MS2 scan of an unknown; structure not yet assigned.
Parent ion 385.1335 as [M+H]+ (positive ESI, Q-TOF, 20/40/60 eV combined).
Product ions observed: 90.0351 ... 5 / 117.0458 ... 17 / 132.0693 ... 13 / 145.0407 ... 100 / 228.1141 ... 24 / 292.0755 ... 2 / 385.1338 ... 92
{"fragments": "228.1141 C13H14N3O+; 145.0407 C8H5N2O+; 117.0458 C7H5N2+", "formula": "C19H20N4O3S", "rdbe": "12", "groups": "amide; aniline nitrogen; sulfonamide; benzene ring; pyridine; piperidine; imidazole", "smiles": "O=C(c1cn2ccccc2n1)N1CCCC(S(=O)(=O)Nc2ccccc2)C1"}
